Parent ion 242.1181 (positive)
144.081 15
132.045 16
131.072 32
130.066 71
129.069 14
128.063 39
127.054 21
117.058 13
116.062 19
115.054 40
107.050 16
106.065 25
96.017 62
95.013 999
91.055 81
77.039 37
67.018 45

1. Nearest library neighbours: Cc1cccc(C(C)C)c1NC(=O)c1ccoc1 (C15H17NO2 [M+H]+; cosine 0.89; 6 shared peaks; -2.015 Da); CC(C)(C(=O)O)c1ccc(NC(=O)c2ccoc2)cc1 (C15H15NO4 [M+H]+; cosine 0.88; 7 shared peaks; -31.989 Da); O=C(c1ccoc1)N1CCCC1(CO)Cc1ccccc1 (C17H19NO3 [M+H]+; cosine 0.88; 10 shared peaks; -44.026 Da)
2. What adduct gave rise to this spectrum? [M+H]+
3. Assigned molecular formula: C15H15NO2
4. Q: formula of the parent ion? C15H16NO2+
5. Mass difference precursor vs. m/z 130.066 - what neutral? C6H8O2
6. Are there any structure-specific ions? 91.055 = benzyl/tropylium, 77.039 = phenyl
7. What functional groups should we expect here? amide; benzene ring; furan
8. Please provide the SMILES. O=C(Nc1cccc2c1CCCC2)c1ccoc1
9. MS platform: Bruker timsTOF Pro 2
10. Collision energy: 60 eV
11. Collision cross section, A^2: 154.4
